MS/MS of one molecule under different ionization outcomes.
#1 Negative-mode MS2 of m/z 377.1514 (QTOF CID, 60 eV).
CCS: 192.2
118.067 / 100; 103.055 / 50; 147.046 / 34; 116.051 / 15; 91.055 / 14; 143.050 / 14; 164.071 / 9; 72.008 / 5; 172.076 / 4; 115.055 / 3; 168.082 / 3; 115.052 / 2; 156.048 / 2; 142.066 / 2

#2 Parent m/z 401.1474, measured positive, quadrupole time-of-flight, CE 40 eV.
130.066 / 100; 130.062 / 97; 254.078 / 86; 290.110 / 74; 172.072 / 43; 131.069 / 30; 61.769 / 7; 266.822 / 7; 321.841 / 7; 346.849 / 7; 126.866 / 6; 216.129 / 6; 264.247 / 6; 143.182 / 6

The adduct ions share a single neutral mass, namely 378.1587 from 377.1514 as [M-H]-; 378.1582 from 401.1474 as [M+Na]+.
Formula: C22H22N2O4
Fragments: from the [M-H]- precursor, 147.046 C9H7O2-; 118.067 C8H8N-; 116.051 C8H6N-; 103.055 C8H7-; 91.055 C7H7-
Smiles: CC(=O)N1C=Cc2ccccc2C1CC(=O)NC(Cc1ccccc1)C(=O)O
Name: 2-[2-(2-acetyl-1,2-dihydroisoquinolin-1-yl)acetamido]-3-phenylpropanoic acid
